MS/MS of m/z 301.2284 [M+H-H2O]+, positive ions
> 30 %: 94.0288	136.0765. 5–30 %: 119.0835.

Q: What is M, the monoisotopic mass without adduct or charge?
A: 318.2307
Q: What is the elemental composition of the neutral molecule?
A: C19H30N2O2
Q: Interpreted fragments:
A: 136.0765 C8H10NO+, 94.0288 C5H4NO+
Q: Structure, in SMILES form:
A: CC(C)n1cccc1C(=O)N1CCCC1C1CCCCC1(C)O
Q: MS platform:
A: Bruker timsTOF Pro 2
Q: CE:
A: 40 eV
Q: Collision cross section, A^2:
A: 168.3
